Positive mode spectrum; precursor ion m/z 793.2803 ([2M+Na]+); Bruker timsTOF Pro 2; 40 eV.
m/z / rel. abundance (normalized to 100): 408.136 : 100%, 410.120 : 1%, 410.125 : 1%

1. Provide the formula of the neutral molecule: C20H23N3O3S
